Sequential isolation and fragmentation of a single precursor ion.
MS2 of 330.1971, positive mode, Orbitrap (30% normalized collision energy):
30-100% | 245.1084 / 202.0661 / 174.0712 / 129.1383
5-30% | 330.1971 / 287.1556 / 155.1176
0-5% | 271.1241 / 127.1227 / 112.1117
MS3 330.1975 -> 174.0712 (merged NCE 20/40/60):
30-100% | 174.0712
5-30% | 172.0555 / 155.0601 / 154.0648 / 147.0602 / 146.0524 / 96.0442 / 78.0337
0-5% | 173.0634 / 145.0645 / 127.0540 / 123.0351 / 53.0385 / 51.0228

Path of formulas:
C19H25FN3O+ -(C8H16N2O)-> C11H9FN+
Q: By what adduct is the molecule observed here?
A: [M+H]+
Q: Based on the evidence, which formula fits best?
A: C19H24FN3O
Q: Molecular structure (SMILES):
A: CCCN1CCN(C(=O)Cc2cccn2-c2ccc(F)cc2)CC1
Q: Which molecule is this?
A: 2-[1-(4-FLUOROPHENYL)-1H-PYRROL-2-YL]-1-(4-PROPYLPIPERAZIN-1-YL)ETHAN-1-ONE
